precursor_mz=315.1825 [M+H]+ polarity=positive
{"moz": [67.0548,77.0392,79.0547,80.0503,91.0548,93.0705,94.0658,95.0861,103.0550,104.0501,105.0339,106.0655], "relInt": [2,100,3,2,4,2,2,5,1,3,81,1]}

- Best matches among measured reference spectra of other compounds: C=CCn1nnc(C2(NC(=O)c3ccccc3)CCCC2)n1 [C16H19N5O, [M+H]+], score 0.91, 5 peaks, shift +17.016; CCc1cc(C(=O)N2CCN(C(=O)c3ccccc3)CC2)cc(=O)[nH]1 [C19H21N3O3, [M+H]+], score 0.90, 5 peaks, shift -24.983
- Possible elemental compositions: C15H27N2O3P (-2.2 ppm), C17H22N4O2 (+3.0 ppm), C12H23ClN8 (+5.7 ppm), C12H20F2N8 (-8.5 ppm); 28 CHNOPSFCl formulas within 10 ppm
- Determine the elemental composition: C17H22N4O2
- Characteristic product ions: 105.0339 = benzoyl, 77.0392 = phenyl
- What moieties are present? amide, alcohol, benzene ring
- Translate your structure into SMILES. O=C(NCc1cn(C2CCCCCC2O)nn1)c1ccccc1
- Instrument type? Bruker timsTOF Pro 2
- Collision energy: 60 eV
- Collision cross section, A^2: 180.9
